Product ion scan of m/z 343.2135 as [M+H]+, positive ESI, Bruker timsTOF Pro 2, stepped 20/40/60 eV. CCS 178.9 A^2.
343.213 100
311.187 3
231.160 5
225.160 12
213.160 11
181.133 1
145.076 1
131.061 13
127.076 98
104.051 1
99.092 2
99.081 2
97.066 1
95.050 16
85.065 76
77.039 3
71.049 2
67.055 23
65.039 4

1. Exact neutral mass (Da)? 342.2056
2. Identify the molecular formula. C19H26N4O2
3. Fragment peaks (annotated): 225.160 C12H21N2O2+, 213.160 C11H21N2O2+, 131.061 C8H7N2+, 127.076 C7H11O2+, 95.050 C6H7O+, 85.065 C5H9O+, 67.055 C5H7+, 65.039 C5H5+
4. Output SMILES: COCCC1(C(=O)N2CCN(Cc3nc4ccccc4[nH]3)CC2)CC1
5. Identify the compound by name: 2-({4-[1-(2-methoxyethyl)cyclopropanecarbonyl]piperazin-1-yl}methyl)-1H-1,3-benzodiazole
